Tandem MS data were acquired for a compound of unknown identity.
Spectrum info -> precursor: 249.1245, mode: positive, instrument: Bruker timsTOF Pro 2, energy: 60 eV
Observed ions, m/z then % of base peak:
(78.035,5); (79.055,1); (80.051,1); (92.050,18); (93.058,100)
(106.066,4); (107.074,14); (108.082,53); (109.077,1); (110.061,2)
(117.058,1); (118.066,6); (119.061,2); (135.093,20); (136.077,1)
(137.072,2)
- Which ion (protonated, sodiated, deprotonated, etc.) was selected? [M+H]+
- Which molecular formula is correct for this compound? C13H16N2O3
- Compound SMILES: Cc1cc(C(=O)NC2CC(CC(=O)O)C2)ccn1
